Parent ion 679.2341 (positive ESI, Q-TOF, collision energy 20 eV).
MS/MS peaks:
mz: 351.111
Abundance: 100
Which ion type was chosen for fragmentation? [2M+Na]+. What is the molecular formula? C18H17FN2O3. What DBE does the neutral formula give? 11.
